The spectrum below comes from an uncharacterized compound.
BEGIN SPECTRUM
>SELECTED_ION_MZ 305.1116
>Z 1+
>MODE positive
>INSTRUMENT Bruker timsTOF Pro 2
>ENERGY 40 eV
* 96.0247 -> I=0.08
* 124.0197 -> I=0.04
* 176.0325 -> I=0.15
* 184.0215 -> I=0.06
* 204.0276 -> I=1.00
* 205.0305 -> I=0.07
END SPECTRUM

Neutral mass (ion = [M+H]+): 305.1116 - 1.0073 = 304.1043 Da.
47 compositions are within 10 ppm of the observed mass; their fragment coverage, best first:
C13H15F3N2O3 +2.8 ppm, 95%
C16H14F2N2O2 +6.5 ppm, 95%
C9H14F2N8S +4.3 ppm, 93%
C11H12N8O3 +3.6 ppm, 90%
C11H20N4O2S2 +5.1 ppm, 88%
NOTE: C13H15F3N2O3 and C16H14F2N2O2 tie on coverage -> reporting C13H15F3N2O3 (+2.8 ppm, RDBE 6)
Product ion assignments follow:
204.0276 C8H5F3NO2+, loss of C5H11NO
176.0325 C7H5F3NO+, loss of C6H11NO2
Substructure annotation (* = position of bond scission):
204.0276 *C(=O)c1cccnc1OCC(F)(F)F
176.0325 *c1cccnc1OCC(F)(F)F
Annotation: O=C(NCC1CCOC1)c1cccnc1OCC(F)(F)F, C13H15F3N2O3
